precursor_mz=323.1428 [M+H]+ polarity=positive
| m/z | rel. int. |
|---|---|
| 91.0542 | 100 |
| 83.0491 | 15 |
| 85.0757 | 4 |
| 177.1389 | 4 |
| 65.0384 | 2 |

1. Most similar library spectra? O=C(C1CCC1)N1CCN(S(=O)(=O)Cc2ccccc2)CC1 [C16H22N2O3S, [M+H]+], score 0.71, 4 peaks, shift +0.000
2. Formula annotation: C16H22N2O3S
3. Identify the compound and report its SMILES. CC1CC1C(=O)N1CCN(S(=O)(=O)Cc2ccccc2)CC1
4. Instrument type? Bruker timsTOF Pro 2
5. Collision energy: 40 eV
6. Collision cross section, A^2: 170.3
